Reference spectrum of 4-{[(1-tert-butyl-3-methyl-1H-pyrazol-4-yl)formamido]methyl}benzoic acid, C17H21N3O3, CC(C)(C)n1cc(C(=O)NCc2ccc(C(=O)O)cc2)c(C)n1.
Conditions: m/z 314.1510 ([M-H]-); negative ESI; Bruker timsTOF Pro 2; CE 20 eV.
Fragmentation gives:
strong: 214.098 [C12H12N3O-], 314.150 [C17H20N3O3-] | medium: 270.162 [C16H20N3O-] | weak: 270.154
